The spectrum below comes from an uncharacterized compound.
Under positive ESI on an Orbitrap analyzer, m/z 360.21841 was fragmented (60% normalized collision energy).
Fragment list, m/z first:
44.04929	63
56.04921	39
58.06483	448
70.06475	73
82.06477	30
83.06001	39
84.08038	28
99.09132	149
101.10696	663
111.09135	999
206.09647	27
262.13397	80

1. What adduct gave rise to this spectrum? [M+H]+
2. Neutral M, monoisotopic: 359.2110
3. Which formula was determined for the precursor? C22H26N5+
4. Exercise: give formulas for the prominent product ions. 262.13397 C17H16N3+, 111.09135 C6H11N2+, 101.10696 C5H13N2+, 99.09132 C5H11N2+, 83.06001 C4H7N2+, 70.06475 C4H8N+, 58.06483 C3H8N+, 44.04929 C2H6N+
5. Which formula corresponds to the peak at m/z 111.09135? C6H11N2+
6. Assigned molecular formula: C22H25N5
7. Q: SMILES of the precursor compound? CN1CCN(C=Nc2nc3c(c(-c4ccccc4)c2C#N)CCCC3)CC1
